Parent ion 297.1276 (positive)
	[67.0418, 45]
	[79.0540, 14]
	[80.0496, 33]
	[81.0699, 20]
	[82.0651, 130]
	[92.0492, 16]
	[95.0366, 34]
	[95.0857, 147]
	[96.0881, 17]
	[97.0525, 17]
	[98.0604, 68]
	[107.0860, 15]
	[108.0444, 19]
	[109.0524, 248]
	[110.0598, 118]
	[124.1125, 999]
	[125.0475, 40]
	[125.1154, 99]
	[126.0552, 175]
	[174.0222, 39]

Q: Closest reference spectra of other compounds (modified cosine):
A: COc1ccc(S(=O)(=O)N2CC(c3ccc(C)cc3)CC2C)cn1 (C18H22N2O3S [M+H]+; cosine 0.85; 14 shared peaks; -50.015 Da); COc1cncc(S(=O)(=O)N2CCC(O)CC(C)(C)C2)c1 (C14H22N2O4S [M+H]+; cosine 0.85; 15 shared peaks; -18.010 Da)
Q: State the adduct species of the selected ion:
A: [M+H]+
Q: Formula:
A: C14H20N2O3S
Q: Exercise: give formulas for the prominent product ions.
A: 124.1125 C8H14N+, 110.0598 C6H8NO+, 109.0524 C6H7NO+, 95.0857 C7H11+, 82.0651 C5H8N+
Q: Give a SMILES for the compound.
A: C12CCCCC1CN(S(=O)(=O)c1cncc(OC)c1)C2
Q: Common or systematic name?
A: (3aR,7aS)-2-[(5-methoxypyridin-3-yl)sulfonyl]-octahydro-1H-isoindole
Q: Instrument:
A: Bruker timsTOF Pro 2
Q: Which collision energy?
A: 40 eV
Q: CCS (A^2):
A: 171.6
